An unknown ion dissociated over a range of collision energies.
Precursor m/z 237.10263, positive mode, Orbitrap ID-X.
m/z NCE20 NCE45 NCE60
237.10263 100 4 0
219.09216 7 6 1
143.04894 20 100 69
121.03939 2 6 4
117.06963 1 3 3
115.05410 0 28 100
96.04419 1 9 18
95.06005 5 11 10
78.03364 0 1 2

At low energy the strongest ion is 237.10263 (C15H13N2O+), but at high energy 115.05410 (C9H7+) outgrows it.
Q: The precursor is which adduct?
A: [M+H]+
Q: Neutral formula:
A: C15H12N2O
Q: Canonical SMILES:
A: C1=CC=CN2C1=NC(=O)C21Cc2ccccc2C1
